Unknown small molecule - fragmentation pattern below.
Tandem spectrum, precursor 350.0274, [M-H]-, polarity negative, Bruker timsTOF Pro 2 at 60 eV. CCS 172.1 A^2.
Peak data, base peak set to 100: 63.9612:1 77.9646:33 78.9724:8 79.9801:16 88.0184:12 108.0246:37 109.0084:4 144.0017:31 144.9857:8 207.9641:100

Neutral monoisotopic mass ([M-H]-): 350.0274 + 1.0073 = 351.0347 Da
Formula: C13H15ClFNO5S, +0.9 ppm, RDBE 6 (one of 116 candidates at 10 ppm).
Fragment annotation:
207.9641 C6H4ClFNO2S-, loss of C7H10O3
79.9801 H2NO2S-, loss of C13H12ClFO3
78.9724 HNO2S-, loss of C13H13ClFO3
77.9646 NO2S-, loss of C13H14ClFO3
Bond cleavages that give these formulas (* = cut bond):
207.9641 *NS(=O)(=O)c1ccc(F)c(Cl)c1
79.9801 *NS(*)(=O)=O
78.9724 *NS(*)(=O)=O
77.9646 *NS(*)(=O)=O
Final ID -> O=C(O)C1(CNS(=O)(=O)c2ccc(F)c(Cl)c2)CCOCC1 | C13H15ClFNO5S
